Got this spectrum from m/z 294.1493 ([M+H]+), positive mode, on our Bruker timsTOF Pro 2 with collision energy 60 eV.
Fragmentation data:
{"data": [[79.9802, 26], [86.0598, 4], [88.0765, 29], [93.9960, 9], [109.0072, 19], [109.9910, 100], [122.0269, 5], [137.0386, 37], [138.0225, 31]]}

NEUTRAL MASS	293.1409
PRECURSOR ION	C11H24N3O4S+
FRAGMENTS	138.0225 C3H8NO3S+, 122.0269 C3H8NO2S+, 93.9960 CH4NO2S+, 88.0765 C4H10NO+, 86.0598 C4H8NO+, 79.9802 H2NO2S+
FORMULA	C11H23N3O4S
RDBE	2
GROUPS	amide; sulfonamide; morpholine
SMILES	CCN(CC(=O)NC(C)C)S(=O)(=O)N1CCOCC1
NAME	2-[ethyl(morpholine-4-sulfonyl)amino]-N-(propan-2-yl)acetamide
